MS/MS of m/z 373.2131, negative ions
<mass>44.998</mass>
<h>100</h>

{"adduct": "[M+HCOO]-", "neutral_mass": "328.2151", "formula": "C20H28N2O2", "smiles": "O1CCC(NC(=O)NC2CC(C)(C)c3ccccc32)CC1C1CC1", "instrument": "Orbitrap ID-X", "collision_energy": "NCE 60"}
